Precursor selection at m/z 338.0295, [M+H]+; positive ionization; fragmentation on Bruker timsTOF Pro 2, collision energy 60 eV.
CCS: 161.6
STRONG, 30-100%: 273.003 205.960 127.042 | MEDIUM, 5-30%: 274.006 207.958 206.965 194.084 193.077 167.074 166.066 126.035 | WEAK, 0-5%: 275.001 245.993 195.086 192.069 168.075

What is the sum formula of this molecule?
C14H13BrFN3O
Give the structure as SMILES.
NC(=O)C1CC(F)CN1c1ccc2cccc(Br)c2n1
Title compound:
(2S,4R)-1-(8-bromoquinolin-2-yl)-4-fluoropyrrolidine-2-carboxamide
